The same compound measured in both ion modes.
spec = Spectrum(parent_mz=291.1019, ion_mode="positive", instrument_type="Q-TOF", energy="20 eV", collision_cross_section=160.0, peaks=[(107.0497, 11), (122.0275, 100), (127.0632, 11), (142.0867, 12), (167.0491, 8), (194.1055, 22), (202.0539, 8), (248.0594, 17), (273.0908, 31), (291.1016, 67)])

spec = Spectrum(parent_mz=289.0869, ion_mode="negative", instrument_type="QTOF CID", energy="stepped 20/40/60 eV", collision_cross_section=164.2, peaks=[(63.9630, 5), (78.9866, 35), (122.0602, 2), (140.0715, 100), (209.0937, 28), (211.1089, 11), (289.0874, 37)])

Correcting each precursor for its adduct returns 290.0946 from 291.1019 as [M+H]+; 290.0942 from 289.0869 as [M-H]-.
formula: C11H18N2O5S
fragments: from the [M-H]- precursor, 211.1089 C10H15N2O3-; 209.0937 C10H13N2O3-; 140.0715 C7H10NO2-; 78.9866 CH3O2S-; 63.9630 O2S-
name: 7-[2-(N-methylmethanesulfonamido)acetyl]-7-azabicyclo[2.2.1]heptane-2-carboxylic acid
smiles: CN(CC(=O)N1C2CCC1C(C(=O)O)C2)S(C)(=O)=O
